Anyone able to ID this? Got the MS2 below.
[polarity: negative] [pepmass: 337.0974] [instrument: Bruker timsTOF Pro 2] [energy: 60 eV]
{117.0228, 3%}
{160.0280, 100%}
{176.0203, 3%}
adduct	[M-H]-
neutral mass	338.1049
fragments	160.0280 C8H4N2O2-
formula	C14H18N4O4S
smiles	CNCC1CCCN1S(=O)(=O)c1ccc2[nH]c(=O)[nH]c(=O)c2c1
name	6-({2-[(methylamino)methyl]pyrrolidin-1-yl}sulfonyl)-1,2,3,4-tetrahydroquinazoline-2,4-dione
